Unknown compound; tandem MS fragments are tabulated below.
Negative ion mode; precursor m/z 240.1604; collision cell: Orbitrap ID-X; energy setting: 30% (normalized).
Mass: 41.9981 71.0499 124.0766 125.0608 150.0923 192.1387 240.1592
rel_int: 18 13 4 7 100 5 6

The [M-H]- assignment implies a neutral mass of 240.1604 + 1.0073 = 241.1677 Da.
Only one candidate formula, C13H23NO3, falls inside +/-5 ppm (-0.5 ppm; RDBE 3).
Assigned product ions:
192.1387 C12H18NO-, loss of CH4O2
150.0923 C9H12NO-, loss of C4H10O2
125.0608 C7H9O2-, loss of C6H13NO
124.0766 C7H10NO-, loss of C6H12O2
71.0499 C4H7O-, loss of C9H15NO2
41.9981 CNO-, loss of C12H22O2; cyanate
Candidate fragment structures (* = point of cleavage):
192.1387 *C(NC(=O)C(C)=CC=CC)C(*)(C)CC
150.0923 *CC(*)NC(=O)C(C)=CC=CC
124.0766 *NC(=O)C(C)=CC=CC
71.0499 *C(C)(O)CC
So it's CC=CC=C(C)C(=O)NC(CO)C(C)(O)CC, which fits C13H23NO3.
Compound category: Fatty amides
